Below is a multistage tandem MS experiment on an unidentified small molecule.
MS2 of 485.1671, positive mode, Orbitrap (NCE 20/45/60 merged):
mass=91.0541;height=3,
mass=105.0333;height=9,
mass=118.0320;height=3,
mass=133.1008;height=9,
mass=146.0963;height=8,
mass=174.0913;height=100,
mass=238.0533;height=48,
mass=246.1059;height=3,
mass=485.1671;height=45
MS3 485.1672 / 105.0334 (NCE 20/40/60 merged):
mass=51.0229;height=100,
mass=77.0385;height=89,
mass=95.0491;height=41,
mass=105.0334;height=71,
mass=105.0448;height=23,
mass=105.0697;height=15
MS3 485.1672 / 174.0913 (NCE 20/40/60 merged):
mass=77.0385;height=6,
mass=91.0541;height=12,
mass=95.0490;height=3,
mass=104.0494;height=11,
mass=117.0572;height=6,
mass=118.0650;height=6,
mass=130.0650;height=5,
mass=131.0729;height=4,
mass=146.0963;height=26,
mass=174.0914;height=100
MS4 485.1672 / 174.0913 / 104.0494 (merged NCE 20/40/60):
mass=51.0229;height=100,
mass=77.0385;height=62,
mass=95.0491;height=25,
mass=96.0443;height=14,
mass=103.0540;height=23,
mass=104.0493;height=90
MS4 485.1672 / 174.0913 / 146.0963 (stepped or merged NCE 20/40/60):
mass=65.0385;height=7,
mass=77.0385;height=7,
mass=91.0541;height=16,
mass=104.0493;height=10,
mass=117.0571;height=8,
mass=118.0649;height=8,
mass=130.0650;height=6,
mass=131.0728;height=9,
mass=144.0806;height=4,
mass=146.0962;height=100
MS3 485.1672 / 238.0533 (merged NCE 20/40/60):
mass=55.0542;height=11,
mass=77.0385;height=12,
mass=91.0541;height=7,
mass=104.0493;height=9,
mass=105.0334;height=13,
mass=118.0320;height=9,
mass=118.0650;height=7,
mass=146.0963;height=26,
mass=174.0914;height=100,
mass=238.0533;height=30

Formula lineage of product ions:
C24H29N4O3S2+, minus C17H24N4O2S2 gives C7H5O+
C24H29N4O3S2+, minus C13H17N3O2S2 gives C11H12NO+, minus C4H6O gives C7H6N+
C24H29N4O3S2+, minus C13H17N3O2S2 gives C11H12NO+, minus CO gives C10H12N+
C24H29N4O3S2+, minus C13H17N3S gives C11H12NO3S+
1. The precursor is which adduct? [M+H]+
2. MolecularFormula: C24H28N4O3S2
3. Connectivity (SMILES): Cc1ccc(C)c2sc(N3CCN(C(=O)c4ccc(S(=O)(=O)N5CCCC5)cc4)CC3)nc12
